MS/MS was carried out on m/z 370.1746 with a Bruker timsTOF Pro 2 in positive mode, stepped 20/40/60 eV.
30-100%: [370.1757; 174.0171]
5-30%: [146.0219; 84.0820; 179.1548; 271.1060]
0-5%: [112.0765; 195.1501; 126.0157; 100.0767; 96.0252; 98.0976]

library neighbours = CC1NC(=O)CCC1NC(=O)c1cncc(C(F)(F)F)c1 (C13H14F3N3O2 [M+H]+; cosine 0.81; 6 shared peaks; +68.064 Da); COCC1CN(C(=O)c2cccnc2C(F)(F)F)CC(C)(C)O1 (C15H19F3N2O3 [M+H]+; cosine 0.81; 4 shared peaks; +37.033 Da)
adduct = [M+H]+
candidate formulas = C18H22F3N3O2 (+2.5 ppm), C12H25ClFN7O3 (-4.9 ppm), C15H29ClFN3O2S (+5.5 ppm), C14H29Cl2N5O2 (-6.8 ppm); 65 CHNOPSFCl formulas within 10 ppm
formula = C18H22F3N3O2
groups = amide; lactam; pyridine; piperidine; trifluoromethyl
smiles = O=C1CCCCN1CC1CCN(C(=O)c2ccc(C(F)(F)F)nc2)CC1
